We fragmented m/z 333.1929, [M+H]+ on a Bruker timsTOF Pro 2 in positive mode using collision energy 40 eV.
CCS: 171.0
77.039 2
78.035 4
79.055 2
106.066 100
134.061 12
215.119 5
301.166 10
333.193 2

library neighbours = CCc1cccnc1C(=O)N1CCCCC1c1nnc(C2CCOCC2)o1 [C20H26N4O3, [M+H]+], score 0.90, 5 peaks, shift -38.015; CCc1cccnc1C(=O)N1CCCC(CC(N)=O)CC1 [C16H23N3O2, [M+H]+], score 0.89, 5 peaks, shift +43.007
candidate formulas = C17H24N4O3 (+2.4 ppm), C14H28N4O3S (-7.8 ppm), C14H25F5N2O (-9.3 ppm); 25 CHNOPSFCl formulas within 10 ppm
formula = C17H24N4O3
fragments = 301.166 C16H21N4O2+, 134.061 C8H8NO+, 106.066 C7H8N+
smiles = CCc1cccnc1C(=O)N1CCC2C(C1)NC(=O)N2CCOC
